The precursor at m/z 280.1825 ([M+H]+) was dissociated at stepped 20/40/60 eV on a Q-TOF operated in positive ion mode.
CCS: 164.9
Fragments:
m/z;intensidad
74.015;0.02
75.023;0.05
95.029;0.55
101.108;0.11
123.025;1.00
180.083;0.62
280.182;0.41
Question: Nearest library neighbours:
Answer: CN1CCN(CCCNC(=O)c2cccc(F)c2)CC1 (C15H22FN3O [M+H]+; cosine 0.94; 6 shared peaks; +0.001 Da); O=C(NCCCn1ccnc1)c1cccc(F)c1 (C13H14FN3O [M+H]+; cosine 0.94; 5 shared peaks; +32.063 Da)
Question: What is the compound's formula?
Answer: C15H22FN3O
Question: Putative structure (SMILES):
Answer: c1cc(F)cc(C(=O)NCC(C)N2CCN(C)CC2)c1
